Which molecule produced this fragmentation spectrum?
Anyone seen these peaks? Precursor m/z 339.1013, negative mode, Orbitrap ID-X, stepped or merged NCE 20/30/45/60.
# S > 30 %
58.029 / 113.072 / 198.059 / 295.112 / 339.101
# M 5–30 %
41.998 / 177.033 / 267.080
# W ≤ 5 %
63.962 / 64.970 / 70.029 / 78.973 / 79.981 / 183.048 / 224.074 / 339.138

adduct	[M-H]-
neutral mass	340.1093
precursor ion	C15H19N2O5S-
fragments	295.112 C14H19N2O3S-, 267.080 C12H15N2O3S-, 198.059 C9H12NO2S-, 183.048 C9H11O2S-, 177.033 C5H9N2O3S-, 113.072 C5H9N2O-, 58.029 C2H4NO-, 41.998 CNO-
neutral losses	CO2 (carbon dioxide) to 295.112
formula	C15H20N2O5S
groups	carboxylic acid, lactam, sulfonamide, benzene ring
smiles	CC(C)c1ccc(C(=O)O)cc1S(=O)(=O)N1CCNC(=O)CC1
